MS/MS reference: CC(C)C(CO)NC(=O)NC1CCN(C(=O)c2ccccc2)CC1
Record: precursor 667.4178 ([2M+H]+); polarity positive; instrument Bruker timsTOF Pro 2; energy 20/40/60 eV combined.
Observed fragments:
334.2132, 100 (C18H28N3O3+); 104.1072, 53 (C5H14NO+); 205.1341, 40 (C12H17N2O+); 188.1076, 17 (C12H14NO+); 231.1134, 16 (C13H15N2O2+); 105.0344, 11 (C7H5O+)
CCS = 250.8
